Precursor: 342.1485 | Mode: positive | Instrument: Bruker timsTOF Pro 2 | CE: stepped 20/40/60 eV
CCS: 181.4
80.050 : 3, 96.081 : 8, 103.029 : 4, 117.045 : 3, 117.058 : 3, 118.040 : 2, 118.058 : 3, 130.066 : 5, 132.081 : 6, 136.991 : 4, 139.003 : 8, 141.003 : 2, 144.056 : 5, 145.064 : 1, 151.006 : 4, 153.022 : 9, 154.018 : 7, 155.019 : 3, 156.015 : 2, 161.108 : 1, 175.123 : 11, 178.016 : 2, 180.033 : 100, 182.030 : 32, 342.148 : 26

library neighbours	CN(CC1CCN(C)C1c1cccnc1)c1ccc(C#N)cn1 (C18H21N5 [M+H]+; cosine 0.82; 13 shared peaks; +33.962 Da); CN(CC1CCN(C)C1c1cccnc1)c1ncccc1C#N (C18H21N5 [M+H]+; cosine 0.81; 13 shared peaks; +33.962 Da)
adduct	[M+H]+
formula	C18H20ClN5
fragments	180.033 C8H7ClN3+, 175.123 C11H15N2+, 154.018 C6H5ClN3+, 153.022 C7H6ClN2+, 144.056 C8H6N3+, 132.081 C9H10N+, 130.066 C9H8N+, 96.081 C6H10N+
smiles	CN(CC1CCN(C)C1c1cccnc1)c1ncc(C#N)cc1Cl
